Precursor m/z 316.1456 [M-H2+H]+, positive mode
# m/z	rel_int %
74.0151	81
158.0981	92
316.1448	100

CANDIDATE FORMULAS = C12H21ClFN7 (+2.8 ppm), C14H21F2N3O3 (-3.5 ppm), C20H19N3O (+3.7 ppm), C13H16FN9 (+8.5 ppm); 29 CHNOPSFCl formulas within 10 ppm
FORMULA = C20H19N3O
PRECURSOR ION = C20H18N3O+
SMILES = C#Cc1cccc(N(CC)Cc2nnc(-c3ccc(C)cc3)o2)c1
INSTRUMENT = Bruker timsTOF Pro 2
COLLISION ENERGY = stepped 20/40/60 eV
CCS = 176.4
